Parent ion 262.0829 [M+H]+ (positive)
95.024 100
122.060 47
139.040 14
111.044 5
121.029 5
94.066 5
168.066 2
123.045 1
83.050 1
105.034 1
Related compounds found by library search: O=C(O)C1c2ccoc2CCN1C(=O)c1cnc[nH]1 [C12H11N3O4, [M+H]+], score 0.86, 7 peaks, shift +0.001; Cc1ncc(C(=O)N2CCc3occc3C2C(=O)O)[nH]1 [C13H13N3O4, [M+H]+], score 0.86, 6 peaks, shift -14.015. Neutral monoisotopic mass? 261.0750. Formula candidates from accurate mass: C12H11N3O4 (+2.6 ppm), C13H7N7 (-2.6 ppm), C10H13F2N3OS (+3.4 ppm), C9H15ClF3NO2 (+4.9 ppm); 27 CHNOPSFCl formulas within 10 ppm. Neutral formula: C12H11N3O4. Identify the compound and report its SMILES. O=C(O)C1c2ccoc2CCN1C(=O)c1cn[nH]c1. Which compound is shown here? 5-(1H-pyrazole-4-carbonyl)-4H,5H,6H,7H-furo[3,2-c]pyridine-4-carboxylic acid. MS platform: Bruker timsTOF Pro 2. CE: 40 eV. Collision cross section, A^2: 155.4.
